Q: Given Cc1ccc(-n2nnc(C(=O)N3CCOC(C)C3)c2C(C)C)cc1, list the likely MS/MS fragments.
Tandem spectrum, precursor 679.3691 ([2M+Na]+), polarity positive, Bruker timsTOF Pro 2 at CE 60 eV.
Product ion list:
(70.0279 : 88) "C3H4NO+"
(112.1129 : 29)
(115.0563 : 29)
(160.1139 : 78)
(351.1788 : 1000) "C18H24N4NaO2+"
